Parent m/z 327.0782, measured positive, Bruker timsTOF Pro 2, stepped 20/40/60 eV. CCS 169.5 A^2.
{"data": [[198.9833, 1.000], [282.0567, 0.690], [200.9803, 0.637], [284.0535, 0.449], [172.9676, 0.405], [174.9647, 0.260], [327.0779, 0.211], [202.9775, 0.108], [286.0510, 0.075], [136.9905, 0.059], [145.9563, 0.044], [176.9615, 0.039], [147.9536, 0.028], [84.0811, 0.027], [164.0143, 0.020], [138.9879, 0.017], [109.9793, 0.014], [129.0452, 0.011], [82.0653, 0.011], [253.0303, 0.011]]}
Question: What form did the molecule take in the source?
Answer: [M+H]+
Question: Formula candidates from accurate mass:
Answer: C10H8F6N6 (-1.7 ppm), C14H16Cl2N4O (+2.5 ppm), C11H19ClF4O2S (-6.5 ppm); 90 CHNOPSFCl formulas within 10 ppm
Question: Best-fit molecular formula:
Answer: C14H16Cl2N4O
Question: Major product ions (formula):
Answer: 282.0567 C13H14Cl2N3+, 198.9833 C8H5Cl2N2+
Question: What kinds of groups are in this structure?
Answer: amide, tertiary amine, pyridine, piperidine, imidazole, aryl chloride
Question: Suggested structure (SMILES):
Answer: c1(Cl)cc(Cl)cn2cc(CN3CCCCC3C(N)=O)nc12
